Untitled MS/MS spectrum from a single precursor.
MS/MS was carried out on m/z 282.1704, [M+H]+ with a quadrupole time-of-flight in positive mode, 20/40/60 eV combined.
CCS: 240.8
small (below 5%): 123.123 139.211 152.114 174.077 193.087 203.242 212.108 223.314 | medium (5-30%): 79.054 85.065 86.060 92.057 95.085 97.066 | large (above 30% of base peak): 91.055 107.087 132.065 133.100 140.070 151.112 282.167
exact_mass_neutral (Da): 281.1627. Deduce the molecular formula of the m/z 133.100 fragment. C10H13+. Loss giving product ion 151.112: C5H9NO3. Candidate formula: C15H23NO4. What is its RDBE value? 5. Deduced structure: O=C(O)C1CN(C(=O)C2CC2C2CCCCC2)CCO1.
